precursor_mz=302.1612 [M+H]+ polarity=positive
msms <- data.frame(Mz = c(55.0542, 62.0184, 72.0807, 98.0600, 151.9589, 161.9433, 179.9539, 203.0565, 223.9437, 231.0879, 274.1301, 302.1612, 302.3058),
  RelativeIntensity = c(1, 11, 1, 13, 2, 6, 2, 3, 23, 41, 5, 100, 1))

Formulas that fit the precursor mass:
C15H19N5O2 (+0.2 ppm), C15H27NOS2 (+1.7 ppm), C9H25Cl2N7 (-3.1 ppm); 11 CHNOPSFCl formulas within 5 ppm
Candidate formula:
C15H19N5O2
Q: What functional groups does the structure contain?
amide; pyrrolidine; pyrazole
Give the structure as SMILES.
CCOc1ccc(-n2ncc(C(=O)N3CCCC3)c2C)nn1
Instrument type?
Orbitrap ID-X
Energy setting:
20% (normalized)
